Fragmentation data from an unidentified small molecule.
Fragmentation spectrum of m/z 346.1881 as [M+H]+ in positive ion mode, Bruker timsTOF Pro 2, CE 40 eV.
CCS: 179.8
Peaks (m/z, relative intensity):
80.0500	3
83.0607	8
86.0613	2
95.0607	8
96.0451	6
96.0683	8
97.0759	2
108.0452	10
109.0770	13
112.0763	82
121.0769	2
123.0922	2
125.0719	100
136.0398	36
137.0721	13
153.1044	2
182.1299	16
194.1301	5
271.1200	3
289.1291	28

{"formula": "C17H23N5O3", "rdbe": "9", "smiles": "CN1CCOC(CNC(=O)c2ncoc2C2CC2)C1c1cncn1C"}
